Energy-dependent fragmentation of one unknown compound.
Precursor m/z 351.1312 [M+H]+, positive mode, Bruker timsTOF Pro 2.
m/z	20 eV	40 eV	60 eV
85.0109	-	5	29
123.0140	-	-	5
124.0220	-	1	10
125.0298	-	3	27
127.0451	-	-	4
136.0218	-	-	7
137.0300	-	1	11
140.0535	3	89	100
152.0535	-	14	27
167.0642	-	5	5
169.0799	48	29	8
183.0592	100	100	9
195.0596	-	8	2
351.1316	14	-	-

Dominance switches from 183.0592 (C8H11N2OS+) to 140.0535 (C7H10NS+) across the collision energy range.
- Give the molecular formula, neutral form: C16H22N4OS2
- Molecule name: N-[2-(2-ethyl-1,3-thiazol-4-yl)ethyl]-4-(1,3-thiazol-2-yl)piperidine-1-carboxamide
- Structural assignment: CCc1nc(CCNC(=O)N2CCC(c3nccs3)CC2)cs1
